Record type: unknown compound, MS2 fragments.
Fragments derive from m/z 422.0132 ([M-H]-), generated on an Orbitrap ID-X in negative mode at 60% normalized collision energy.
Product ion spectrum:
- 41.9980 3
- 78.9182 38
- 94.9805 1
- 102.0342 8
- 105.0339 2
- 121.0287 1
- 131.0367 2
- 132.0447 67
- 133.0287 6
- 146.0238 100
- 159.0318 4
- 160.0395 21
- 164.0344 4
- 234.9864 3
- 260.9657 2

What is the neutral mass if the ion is [M-H]-? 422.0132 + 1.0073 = 423.0205 Da.
The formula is C20H14BrN3O3 (-3.3 ppm, RDBE 15).
What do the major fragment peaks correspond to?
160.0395 C9H6NO2-, loss of C11H7BrN2O
159.0318 C9H5NO2-, loss of C11H8BrN2O
146.0238 C8H4NO2-, loss of C12H9BrN2O
133.0287 C8H5O2-, loss of C12H8BrN3O
132.0447 C8H6NO-, loss of C12H7BrN2O2
102.0342 C7H4N-, loss of C13H9BrN2O3
78.9182 Br-, loss of C20H13N3O3; bromide
41.9980 CNO-, loss of C19H13BrN2O2; cyanate
Product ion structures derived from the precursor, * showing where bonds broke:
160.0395 *CN1C(=O)c2ccccc2C1=O
159.0318 *CN1C(=O)c2ccccc2C1=O
146.0238 *N1C(=O)c2ccccc2C1=O
133.0287 *C(=O)c1ccccc1C(*)=O
Annotation: Cc1cc(NC(=O)CN2C(=O)c3ccccc3C2=O)c2cc(Br)ccc2n1, C20H14BrN3O3
